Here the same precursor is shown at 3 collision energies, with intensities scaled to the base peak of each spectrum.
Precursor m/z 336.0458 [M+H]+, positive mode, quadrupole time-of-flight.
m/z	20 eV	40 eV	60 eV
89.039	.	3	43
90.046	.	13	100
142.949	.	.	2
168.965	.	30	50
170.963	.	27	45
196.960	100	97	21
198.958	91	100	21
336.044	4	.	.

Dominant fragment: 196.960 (C8H6BrO+) at low energy, 90.046 (C7H6+) at high energy.
{"fragments": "196.960 C8H6BrO+, 168.965 C7H6Br+, 90.046 C7H6+, 89.039 C7H5+", "formula": "C13H14BrN5O", "smiles": "Cc1ccc(C(=O)NCc2nnnn2C2CC2)c(Br)c1", "name": "2-bromo-N-[(1-cyclopropyl-1H-1,2,3,4-tetrazol-5-yl)methyl]-4-methylbenzamide"}
